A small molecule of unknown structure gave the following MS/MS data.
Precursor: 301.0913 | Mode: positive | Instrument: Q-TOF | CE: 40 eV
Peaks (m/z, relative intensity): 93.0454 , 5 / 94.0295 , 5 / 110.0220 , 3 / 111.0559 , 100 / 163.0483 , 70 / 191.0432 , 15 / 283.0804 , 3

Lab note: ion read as [M+H]+, so M = 301.0913 - 1.0073 = 300.0840 Da.
Accurate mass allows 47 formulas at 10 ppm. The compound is C12H11F3N4O2 (+2.0 ppm, 8 rings plus double bonds).
Diagnostic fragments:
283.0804 C12H10F3N4O+, loss of water (H2O)
191.0432 C7H6F3N2O+, loss of C5H6N2O
163.0483 C6H6F3N2+, loss of C6H6N2O2
For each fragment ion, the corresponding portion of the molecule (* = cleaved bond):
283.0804 *c1cccnc1NC(=O)Cc1ccn(CC(F)(F)F)n1
191.0432 *C(=O)Cc1ccn(CC(F)(F)F)n1
163.0483 *Cc1ccn(CC(F)(F)F)n1
All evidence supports C12H11F3N4O2 with the connectivity O=C(Cc1ccn(CC(F)(F)F)n1)Nc1ncccc1O.
